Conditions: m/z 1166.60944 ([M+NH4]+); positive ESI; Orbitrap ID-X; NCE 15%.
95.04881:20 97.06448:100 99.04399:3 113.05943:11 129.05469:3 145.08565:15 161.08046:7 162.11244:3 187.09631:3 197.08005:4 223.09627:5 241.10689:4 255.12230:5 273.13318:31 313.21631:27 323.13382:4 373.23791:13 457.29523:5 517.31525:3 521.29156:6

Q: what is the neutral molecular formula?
C59H88O22
Precursor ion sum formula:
C59H92NO22+
Annotated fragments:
521.29156 C32H41O6+, 373.23791 C23H33O4+, 323.13382 C13H23O9+
State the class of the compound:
Lipids and lipid-like molecules > Steroids and steroid derivatives > Steroidal glycosides
Best-matching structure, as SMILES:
COC1CC(OC2CCC3(C)C(=CCC4C3C(OC(C)=O)C(OC(=O)C=Cc3ccccc3)C3(C)C(C(C)O)CCC43O)C2)OC(C)C1OC1CC(OC)C(OC2OC(C)C(OC3OC(CO)C(O)C(O)C3O)C(OC)C2O)C(C)O1
